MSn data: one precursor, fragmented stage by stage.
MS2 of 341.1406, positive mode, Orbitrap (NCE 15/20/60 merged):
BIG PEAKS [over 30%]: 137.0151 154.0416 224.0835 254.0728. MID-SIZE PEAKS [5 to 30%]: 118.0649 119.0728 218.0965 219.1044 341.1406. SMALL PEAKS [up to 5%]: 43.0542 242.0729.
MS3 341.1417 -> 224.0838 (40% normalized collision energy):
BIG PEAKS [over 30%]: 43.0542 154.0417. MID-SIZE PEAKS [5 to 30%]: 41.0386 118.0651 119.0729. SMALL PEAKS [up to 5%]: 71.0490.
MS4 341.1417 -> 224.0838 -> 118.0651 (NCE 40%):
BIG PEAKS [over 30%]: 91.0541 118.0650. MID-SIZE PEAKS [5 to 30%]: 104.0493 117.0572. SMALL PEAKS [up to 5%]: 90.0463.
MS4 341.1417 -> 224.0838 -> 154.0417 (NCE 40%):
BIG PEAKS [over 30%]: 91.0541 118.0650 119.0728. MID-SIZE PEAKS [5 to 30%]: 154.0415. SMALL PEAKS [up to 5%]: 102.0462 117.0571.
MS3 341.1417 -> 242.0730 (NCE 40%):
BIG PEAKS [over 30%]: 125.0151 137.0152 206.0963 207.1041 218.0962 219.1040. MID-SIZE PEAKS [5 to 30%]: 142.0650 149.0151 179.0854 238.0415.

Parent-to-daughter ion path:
C20H22ClN2O+ -(C8H7N)-> C12H15ClNO+ -(C4H7ClO)-> C8H8N+
C20H22ClN2O+ -(C8H7N)-> C12H15ClNO+ -(C4H6O)-> C8H9ClN+
C20H22ClN2O+ -(C5H9NO)-> C15H13ClN+
ADDUCT	[M+H]+
FORMULA	C20H21ClN2O
SMILES	CC(C)C(=O)NCC(c1ccccc1Cl)c1c[nH]c2ccccc12
